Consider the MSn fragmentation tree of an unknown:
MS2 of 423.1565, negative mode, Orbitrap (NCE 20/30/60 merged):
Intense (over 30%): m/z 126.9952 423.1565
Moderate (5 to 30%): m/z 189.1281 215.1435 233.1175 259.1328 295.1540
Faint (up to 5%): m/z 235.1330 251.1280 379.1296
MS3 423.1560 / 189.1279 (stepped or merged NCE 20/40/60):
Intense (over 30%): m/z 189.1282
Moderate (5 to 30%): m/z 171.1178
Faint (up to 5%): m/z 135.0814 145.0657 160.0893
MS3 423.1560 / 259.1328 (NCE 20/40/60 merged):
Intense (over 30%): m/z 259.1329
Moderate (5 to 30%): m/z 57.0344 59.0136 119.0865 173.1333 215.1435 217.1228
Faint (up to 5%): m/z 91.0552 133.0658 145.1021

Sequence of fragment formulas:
C22H28ClO6-, minus C9H11ClO5 gives C13H17O-
C22H28ClO6-, minus C6H9ClO3 gives C16H19O3-
Q: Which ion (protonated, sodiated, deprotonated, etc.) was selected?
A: [M-H]-
Q: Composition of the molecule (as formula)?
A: C22H29ClO6
Q: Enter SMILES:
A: O=C(O)CCCC=CCC1C(O)CC(O)C1C=CC(O)COc1cccc(Cl)c1
Q: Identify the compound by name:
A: cloprostenol
